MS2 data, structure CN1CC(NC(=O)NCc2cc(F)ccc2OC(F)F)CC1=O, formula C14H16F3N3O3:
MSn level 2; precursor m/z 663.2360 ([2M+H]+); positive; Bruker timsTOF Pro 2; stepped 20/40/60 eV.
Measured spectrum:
strong (>30%): 98.060 [C5H8NO+] 332.122 [C14H17F3N3O3+]
medium (5-30%): 115.087 [C5H11N2O+] 125.041 152.051 [C8H7FNO+]
weak (<5%): 141.065 [C6H9N2O2+] 172.055 192.063 [C8H9F3NO+] 215.062 [C9H9F2N2O2+] 235.069 [C9H10F3N2O2+] 312.116 [C14H16F2N3O3+]
Ion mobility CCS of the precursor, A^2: 229.2
